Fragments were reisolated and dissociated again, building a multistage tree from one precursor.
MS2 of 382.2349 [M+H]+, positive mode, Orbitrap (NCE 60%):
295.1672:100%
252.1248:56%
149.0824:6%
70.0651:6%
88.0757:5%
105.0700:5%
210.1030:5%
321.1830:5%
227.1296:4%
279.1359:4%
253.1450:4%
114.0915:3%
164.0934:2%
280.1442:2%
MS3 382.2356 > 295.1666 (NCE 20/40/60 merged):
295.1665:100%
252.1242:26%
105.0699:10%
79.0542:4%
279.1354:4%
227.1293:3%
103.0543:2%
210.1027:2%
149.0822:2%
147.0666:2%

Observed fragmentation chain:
C20H28N7O+ -(C4H9NO)-> C16H19N6+
1. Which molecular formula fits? C20H27N7O
2. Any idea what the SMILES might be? C1CN(CCO)CCN1c1nc(Nc2ccc(C)c(C)c2)c2cnn(C)c2n1
